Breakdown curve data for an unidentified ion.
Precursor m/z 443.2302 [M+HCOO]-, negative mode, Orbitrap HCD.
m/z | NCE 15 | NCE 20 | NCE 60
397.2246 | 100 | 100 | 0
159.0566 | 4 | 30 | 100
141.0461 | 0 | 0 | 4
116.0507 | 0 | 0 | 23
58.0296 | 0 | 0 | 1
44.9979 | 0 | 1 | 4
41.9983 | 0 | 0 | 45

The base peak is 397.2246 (C22H29N4O3-) when the collision energy is low and 159.0566 (C9H7N2O-) when it is high.
Fragment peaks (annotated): 397.2246 C22H29N4O3-; 159.0566 C9H7N2O-; 116.0507 C8H6N-; 41.9983 CNO-
Formula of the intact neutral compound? C22H30N4O3
Give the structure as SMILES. CC1(O)CCN(C2CCN(C(=O)CCNC(=O)c3cc4ccccc4[nH]3)CC2)C1
